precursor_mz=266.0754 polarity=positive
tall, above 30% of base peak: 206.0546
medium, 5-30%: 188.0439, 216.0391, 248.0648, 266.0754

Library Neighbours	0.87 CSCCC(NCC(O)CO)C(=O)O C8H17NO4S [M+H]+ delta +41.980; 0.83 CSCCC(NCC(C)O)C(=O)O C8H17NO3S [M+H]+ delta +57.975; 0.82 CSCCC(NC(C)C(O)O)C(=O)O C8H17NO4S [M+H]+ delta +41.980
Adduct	[M+H]+
Formula	C9H10F3N3O3
Fragments	248.0648 C9H9F3N3O2+, 216.0391 C8H5F3N3O+, 206.0546 C7H7F3N3O+
Neutral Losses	H2O (water) to 248.0648
Rdbe	5
Groups	ester; alcohol; methoxy; pyrimidine; trifluoromethyl
Smiles	COC(=O)C(CO)Nc1nccc(C(F)(F)F)n1
Instrument	Bruker timsTOF Pro 2
Collision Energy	20 eV
Ccs	152.2
